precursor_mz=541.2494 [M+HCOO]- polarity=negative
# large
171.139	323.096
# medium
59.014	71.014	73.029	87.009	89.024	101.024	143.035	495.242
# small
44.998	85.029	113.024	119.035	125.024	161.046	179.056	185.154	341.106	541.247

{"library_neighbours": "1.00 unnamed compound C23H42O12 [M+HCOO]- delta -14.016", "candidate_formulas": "C19H37F5N4O3S (+1.1 ppm), C24H37FN4O4S (-1.5 ppm), C22H40O12 (-1.6 ppm), C24H42F2O4S2 (+3.9 ppm); 103 CHNOPSFCl formulas within 5 ppm", "formula": "C22H40O12", "fragments": "171.139 C10H19O2-, 143.035 C6H7O4-, 101.024 C4H5O3-, 87.009 C3H3O3-, 59.014 C2H3O2-", "diagnostic_ions": "171.139 = fatty acyl carboxylate 10:0; 113.024 = hexuronic-acid or hexose ring fragment; 59.014 = acetate or sugar cross-ring ion", "smiles": "CC(C)CCCCCCC(=O)OCC1OC(OC2OC(CO)C(O)C(O)C2O)C(O)C(O)C1O", "instrument": "Orbitrap ID-X", "collision_energy": "stepped or merged NCE 20/30/60"}
